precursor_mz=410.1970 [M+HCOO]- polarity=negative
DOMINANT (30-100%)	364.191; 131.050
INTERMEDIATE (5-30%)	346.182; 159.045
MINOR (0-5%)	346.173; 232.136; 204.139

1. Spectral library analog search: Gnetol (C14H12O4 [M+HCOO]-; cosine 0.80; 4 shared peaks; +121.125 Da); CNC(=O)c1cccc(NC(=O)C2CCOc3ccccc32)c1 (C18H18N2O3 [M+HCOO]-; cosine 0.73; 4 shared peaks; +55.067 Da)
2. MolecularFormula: C23H27NO3
3. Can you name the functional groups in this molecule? amide; phenol; alcohol; benzene ring; piperidine
4. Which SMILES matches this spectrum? O=C(N1CCC(CCc2ccc(O)cc2)CC1)C1(O)Cc2ccccc2C1
5. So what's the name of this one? 2-{4-[2-(4-hydroxyphenyl)ethyl]piperidine-1-carbonyl}-2,3-dihydro-1H-inden-2-ol
6. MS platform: Bruker timsTOF Pro 2
7. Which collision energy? stepped 20/40/60 eV
8. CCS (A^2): 198.2
